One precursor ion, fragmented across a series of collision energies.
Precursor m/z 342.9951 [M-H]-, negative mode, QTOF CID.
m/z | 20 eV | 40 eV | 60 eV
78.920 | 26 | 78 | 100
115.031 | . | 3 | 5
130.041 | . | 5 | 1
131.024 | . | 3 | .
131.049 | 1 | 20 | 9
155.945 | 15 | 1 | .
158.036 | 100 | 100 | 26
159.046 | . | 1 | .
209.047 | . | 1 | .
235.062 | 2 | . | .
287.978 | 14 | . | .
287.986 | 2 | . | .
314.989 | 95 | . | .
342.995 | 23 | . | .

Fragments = 155.945 C5H3BrN-, 78.920 Br-
Formula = C13H9BrN6O
Smiles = O=C(Nc1ccc(-n2cnnn2)cc1)c1cncc(Br)c1
